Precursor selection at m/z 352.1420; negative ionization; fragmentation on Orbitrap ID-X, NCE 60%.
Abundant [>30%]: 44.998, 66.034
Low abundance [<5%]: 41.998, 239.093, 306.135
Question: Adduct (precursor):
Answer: [M+HCOO]-
Question: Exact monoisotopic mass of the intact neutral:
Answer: 307.1433
Question: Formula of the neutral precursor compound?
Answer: C17H17N5O
Question: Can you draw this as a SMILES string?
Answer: c1cc(Nc2ncccn2)cc(C(=O)NCCn2cccc2)c1
